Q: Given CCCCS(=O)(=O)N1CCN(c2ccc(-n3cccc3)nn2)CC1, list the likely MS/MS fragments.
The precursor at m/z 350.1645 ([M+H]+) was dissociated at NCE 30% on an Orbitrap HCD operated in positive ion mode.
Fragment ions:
mz,intensity,formula
160.0742,5,C8H8N4+
161.0821,40,C8H9N4+
230.1401,4,C12H16N5+
350.1638,100,C16H24N5O2S+
